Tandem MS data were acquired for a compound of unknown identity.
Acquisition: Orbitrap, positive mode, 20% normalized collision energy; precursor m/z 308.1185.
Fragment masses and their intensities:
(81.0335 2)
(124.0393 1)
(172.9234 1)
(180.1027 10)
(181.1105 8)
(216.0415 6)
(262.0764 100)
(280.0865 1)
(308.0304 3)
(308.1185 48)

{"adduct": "[M+H]+", "neutral_mass": "307.1103", "precursor_ion": "C13H18N5O2S+", "fragments": "262.0764 C11H12N5OS+", "neutral_losses": "C2H6O (ethanol) to 262.0764", "formula": "C13H17N5O2S", "rdbe": "8", "groups": "ester, aniline nitrogen, thioether, pyrazole, pyrimidine", "smiles": "CCOC(=O)c1cnc(SC)nc1Nc1cc(C)nn1C"}
